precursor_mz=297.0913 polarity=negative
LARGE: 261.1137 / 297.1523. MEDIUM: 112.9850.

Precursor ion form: [M+Cl]-
Elemental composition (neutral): C16H14N4
Formula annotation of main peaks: 261.1137 C16H13N4-
Output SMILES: c1cncc(C2CC2Nc2ncnc3ccccc23)c1
MS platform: Orbitrap ID-X
Which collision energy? NCE 20
